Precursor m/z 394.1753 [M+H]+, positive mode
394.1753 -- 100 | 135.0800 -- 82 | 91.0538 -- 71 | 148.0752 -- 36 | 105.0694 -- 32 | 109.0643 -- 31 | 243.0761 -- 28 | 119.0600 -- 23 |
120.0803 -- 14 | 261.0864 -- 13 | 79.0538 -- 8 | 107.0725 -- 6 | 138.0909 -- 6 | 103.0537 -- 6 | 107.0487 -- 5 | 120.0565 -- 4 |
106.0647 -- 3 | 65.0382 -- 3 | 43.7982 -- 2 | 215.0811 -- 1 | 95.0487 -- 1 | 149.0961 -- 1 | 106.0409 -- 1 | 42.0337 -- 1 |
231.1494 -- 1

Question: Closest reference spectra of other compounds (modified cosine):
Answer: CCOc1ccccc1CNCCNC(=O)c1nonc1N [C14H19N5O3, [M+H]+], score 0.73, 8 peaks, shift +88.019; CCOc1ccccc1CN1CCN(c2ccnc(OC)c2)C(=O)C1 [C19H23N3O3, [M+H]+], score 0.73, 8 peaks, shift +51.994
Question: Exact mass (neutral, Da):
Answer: 393.1689
Question: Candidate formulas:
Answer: C18H27F3NO3P (-0.1 ppm), C12H21F2N9O4 (-1.1 ppm), C22H23N3O4 (-2.1 ppm), C20H22F3N3O2 (+4.1 ppm); 44 CHNOPSFCl formulas within 5 ppm
Question: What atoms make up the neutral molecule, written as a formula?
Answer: C22H23N3O4
Question: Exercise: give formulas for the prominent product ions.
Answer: 243.0761 C13H11N2O3+, 148.0752 C9H10NO+, 135.0800 C9H11O+, 120.0803 C8H10N+, 109.0643 C7H9O+, 105.0694 C8H9+, 91.0538 C7H7+, 79.0538 C6H7+
Question: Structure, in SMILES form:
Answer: COc1ccccc1CCNC(=O)c1nn(-c2ccccc2C)c(=O)cc1OC
Question: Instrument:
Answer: Orbitrap ID-X
Question: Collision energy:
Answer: NCE 20/30/60 merged
